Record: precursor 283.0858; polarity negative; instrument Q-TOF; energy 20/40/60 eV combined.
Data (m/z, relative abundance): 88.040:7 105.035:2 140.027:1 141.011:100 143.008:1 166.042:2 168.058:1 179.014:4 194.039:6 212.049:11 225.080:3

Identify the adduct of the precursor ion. [M-H]-. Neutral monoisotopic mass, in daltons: 284.0928. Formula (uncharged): C13H17ClN2O3. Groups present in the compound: amide, benzene ring, aryl chloride. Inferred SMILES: CNC(=O)C(C)NC(=O)COc1ccc(Cl)cc1C. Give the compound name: 2-[2-(4-chloro-2-methylphenoxy)acetamido]-N-methylpropanamide.
